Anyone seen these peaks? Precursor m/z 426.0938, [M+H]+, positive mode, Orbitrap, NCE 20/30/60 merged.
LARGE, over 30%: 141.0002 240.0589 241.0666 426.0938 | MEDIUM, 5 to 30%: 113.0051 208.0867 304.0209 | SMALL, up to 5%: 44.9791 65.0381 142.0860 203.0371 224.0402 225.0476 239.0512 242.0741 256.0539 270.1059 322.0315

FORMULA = C21H19N3O3S2
SMILES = CCOc1ccccc1S(=O)(=O)Nc1cccc(-c2nc3cccnc3s2)c1C
